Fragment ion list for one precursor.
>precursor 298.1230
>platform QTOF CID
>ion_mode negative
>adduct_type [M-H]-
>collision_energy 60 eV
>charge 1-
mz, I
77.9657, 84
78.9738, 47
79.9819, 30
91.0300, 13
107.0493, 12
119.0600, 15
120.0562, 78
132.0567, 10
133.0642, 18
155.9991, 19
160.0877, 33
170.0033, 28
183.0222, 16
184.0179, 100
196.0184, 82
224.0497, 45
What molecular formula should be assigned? C13H21N3O3S. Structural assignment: CC(C)C1CN(c2ccc(S(N)(=O)=O)cn2)CCCO1.
